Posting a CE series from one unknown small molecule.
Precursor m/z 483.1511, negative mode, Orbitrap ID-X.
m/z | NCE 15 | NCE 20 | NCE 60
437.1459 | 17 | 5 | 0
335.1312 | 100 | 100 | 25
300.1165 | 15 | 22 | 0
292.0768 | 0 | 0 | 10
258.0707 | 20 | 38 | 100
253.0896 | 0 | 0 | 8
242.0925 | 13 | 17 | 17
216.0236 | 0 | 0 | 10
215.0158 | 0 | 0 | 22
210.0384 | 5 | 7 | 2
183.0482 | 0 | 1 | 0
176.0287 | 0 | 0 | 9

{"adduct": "[M+HCOO]-", "fragments": "437.1459 C23H22FN4O2S-, 258.0707 C13H12N3OS-", "formula": "C23H23FN4O2S", "smiles": "CCC(SC1=Nc2ccccc2C2=NC(C(C)C)C(=O)N12)C(=O)Nc1ccc(F)cc1"}
